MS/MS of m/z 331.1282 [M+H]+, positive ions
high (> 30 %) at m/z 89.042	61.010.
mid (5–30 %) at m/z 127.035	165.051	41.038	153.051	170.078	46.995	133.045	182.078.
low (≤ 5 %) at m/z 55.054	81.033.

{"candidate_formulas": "C15H20F2N2O2S (-1.3 ppm), C17H18N2O5 (-2.0 ppm), C23H16F2 (-3.3 ppm), C17H21ClF2O2 (+3.4 ppm), C17H24ClFOS (-3.4 ppm); 30 CHNOPSFCl formulas within 5 ppm", "formula": "C15H20F2N2O2S", "precursor_ion": "C15H21F2N2O2S+", "groups": "urea, thioether, benzene ring, aryl fluoride", "smiles": "CSCC(C)NC(=O)NC1CCOC1c1ccc(F)c(F)c1", "instrument": "Orbitrap ID-X", "collision_energy": "NCE 60%"}
